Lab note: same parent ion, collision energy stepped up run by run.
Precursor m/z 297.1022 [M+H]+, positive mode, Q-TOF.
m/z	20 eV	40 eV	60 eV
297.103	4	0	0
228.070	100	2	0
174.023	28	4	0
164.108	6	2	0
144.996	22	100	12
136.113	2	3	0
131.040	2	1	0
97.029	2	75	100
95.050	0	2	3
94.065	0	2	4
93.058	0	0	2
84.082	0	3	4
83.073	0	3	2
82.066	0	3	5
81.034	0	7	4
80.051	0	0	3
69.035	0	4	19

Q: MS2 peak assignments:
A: 228.070 C10H14NO3S+; 174.023 C6H8NO3S+; 144.996 C5H5O3S+; 69.035 C4H5O+
Q: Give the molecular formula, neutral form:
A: C12H16N4O3S
Q: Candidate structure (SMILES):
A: Cc1ccc(S(=O)(=O)N2CCCC(n3ccnn3)C2)o1
